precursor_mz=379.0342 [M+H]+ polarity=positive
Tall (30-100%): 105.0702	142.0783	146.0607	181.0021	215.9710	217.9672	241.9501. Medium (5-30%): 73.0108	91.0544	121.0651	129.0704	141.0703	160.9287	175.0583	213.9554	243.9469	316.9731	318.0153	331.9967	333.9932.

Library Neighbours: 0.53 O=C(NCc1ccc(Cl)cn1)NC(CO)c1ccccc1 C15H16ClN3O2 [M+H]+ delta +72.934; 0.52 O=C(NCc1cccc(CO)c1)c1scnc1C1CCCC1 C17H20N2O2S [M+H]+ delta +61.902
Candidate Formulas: C17H15ClN2O2S2 (+1.5 ppm), C12H16Cl2N6S2 (+3.8 ppm), C9H14Cl2F2N6O2S (+6.7 ppm); 209 CHNOPSFCl formulas within 10 ppm
Formula: C17H15ClN2O2S2
Groups: amide, alcohol, benzene ring, thiophene, thiazole, aryl chloride
Smiles: Cc1nc(-c2ccc(Cl)s2)sc1C(=O)NCc1cccc(CO)c1
Name: 2-(5-chlorothiophen-2-yl)-N-{[3-(hydroxymethyl)phenyl]methyl}-4-methyl-1,3-thiazole-5-carboxamide
Instrument: Bruker timsTOF Pro 2
Collision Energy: 40 eV
Ccs: 191.6
